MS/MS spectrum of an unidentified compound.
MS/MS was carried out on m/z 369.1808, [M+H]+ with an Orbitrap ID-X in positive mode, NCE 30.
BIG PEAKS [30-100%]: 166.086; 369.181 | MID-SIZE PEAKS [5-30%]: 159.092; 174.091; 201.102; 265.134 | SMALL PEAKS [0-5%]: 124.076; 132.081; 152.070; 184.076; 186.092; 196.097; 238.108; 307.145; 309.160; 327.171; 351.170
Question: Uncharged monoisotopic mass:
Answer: 368.1736
Question: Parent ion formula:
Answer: C21H25N2O4+
Question: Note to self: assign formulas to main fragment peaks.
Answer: 265.134 C17H17N2O+, 201.102 C12H13N2O+, 166.086 C9H12NO2+
Question: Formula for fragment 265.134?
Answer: C17H17N2O+
Question: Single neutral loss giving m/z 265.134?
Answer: C4H8O3
Question: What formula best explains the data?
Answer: C21H24N2O4
Question: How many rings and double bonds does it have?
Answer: 11
Question: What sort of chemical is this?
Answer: Alkaloids and derivatives > Macroline alkaloids
Question: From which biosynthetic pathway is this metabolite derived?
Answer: Alkaloids; Tryptophan alkaloids
Question: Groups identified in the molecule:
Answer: ester; alcohol; methoxy; tertiary amine; benzene ring; indole; piperidine
Question: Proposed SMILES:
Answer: c12ccccc1[nH]c1c2CC2N3CC(=CC)C(CC13O)C2(CO)C(=O)OC
Question: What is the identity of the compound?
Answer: 19Z-16-epi-Voacarpine
Question: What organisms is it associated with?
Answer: Gelsemium elegans, Gelsemium sempervirens
